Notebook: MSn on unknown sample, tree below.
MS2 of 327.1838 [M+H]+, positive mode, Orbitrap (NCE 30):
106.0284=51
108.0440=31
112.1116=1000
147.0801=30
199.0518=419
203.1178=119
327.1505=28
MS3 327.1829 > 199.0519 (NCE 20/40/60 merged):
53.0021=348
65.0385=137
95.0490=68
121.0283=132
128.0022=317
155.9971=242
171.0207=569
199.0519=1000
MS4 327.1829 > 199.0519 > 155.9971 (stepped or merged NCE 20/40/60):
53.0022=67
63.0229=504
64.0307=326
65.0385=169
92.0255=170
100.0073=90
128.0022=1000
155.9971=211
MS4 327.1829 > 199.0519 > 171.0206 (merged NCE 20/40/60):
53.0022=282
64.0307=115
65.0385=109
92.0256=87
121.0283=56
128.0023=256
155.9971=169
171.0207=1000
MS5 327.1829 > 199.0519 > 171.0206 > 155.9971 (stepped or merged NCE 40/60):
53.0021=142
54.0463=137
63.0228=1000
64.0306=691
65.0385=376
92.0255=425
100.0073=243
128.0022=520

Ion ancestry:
C17H28ClN2O2+ -(C7H16N2)-> C10H12ClO2+ -(C3H7)-> C7H5ClO2+
C17H28ClN2O2+ -(C7H16N2)-> C10H12ClO2+ -(C2H4)-> C8H8ClO2+ -(CH3)-> C7H5ClO2+
From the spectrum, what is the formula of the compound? C17H27ClN2O2
Tentative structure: CCOc1cc(CNCC2CCCN2CC)cc(Cl)c1OC
